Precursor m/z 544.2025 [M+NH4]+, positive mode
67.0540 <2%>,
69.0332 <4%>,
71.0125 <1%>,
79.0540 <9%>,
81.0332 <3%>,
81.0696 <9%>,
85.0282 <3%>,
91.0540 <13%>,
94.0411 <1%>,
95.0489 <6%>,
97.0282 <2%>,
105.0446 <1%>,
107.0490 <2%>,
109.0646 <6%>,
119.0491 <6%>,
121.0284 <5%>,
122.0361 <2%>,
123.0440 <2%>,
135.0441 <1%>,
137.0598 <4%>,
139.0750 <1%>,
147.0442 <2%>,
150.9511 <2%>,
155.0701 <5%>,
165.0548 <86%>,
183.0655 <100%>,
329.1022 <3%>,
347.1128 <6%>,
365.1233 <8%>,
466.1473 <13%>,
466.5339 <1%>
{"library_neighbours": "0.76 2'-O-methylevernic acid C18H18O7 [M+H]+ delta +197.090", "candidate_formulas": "C24H30O13 (+0.1 ppm), C15H31F4N8O2PS2 (+0.3 ppm), C17H32ClF4N6O2PS (+3.2 ppm), C24H41Cl2O2PS2 (+4.6 ppm); 254 CHNOPSFCl formulas within 5 ppm", "formula": "C24H30O13", "fragments": "466.1473 C22H26O11+, 183.0655 C9H11O4+, 165.0548 C9H9O3+, 91.0540 C7H7+, 81.0696 C6H9+", "np_class": "Terpenoids > Monoterpenoids > Iridoids monoterpenoids", "name": "6-O-Veratroylcatalpol", "smiles": "c1(C(=O)OC2C3C=COC(OC4OC(CO)C(O)C(O)C4O)C3C3(CO)OC23)ccc(OC)c(OC)c1", "main_family": "Plantaginaceae", "instrument": "Orbitrap ID-X", "collision_energy": "NCE 15/20/60 merged"}
